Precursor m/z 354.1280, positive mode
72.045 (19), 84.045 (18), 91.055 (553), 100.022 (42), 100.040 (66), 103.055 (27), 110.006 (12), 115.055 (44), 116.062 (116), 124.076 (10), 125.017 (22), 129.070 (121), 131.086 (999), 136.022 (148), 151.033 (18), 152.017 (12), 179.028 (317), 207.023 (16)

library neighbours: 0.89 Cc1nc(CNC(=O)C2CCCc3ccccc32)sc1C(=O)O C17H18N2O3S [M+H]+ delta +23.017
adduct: [M+H]+
candidate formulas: C14H22F3N3S2 (0.0 ppm), C19H19N3O2S (+2.6 ppm), C12H19F3N5O2P (-6.0 ppm), C12H21F5NO3P (+7.9 ppm); 80 CHNOPSFCl formulas within 10 ppm
formula: C19H19N3O2S
diagnostic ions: 91.055 = benzyl/tropylium
smiles: c1(-c2cccs2)noc(CCC(=O)N2CCC2Cc2ccccc2)n1
instrument: Bruker timsTOF Pro 2
collision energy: 40 eV
ccs: 184.5
